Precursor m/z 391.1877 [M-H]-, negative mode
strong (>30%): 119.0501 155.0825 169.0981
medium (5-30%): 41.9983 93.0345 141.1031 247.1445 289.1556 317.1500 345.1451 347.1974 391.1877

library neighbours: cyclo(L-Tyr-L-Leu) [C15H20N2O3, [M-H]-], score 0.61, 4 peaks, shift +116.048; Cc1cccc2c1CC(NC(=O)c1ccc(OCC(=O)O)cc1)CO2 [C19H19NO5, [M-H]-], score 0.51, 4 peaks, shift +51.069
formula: C20H28N2O6
fragments: 347.1974 C19H27N2O4-, 345.1451 C18H21N2O5-, 317.1500 C17H21N2O4-, 169.0981 C8H13N2O2-, 155.0825 C7H11N2O2-, 141.1031 C7H13N2O-, 119.0501 C8H7O-, 41.9983 CNO-
smiles: CCOC(=O)C1OC1C(=O)NC(CC(C)C)C(=O)NCCc1ccc(O)cc1
name: JPM-OEt
instrument: Orbitrap ID-X, MSn scans merged into one pseudo-MS2
collision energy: merged NCE 20/30/40/60
